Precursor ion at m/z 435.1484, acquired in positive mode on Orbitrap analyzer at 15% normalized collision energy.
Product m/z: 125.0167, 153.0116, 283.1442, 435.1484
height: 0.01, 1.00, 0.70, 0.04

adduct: [M+H]+
candidate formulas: C23H22N4O3S (-0.3 ppm), C15H24ClFN8O2S (-1.0 ppm), C19H25ClF2N2O5 (-2.0 ppm), C17H25Cl2FN6O2 (+2.6 ppm), C23H25ClF2N2S (+3.7 ppm); 108 CHNOPSFCl formulas within 5 ppm
formula: C23H22N4O3S
smiles: COc1ccc(C2=NN(C(=O)CSc3ncccn3)C(c3ccc(OC)cc3)C2)cc1
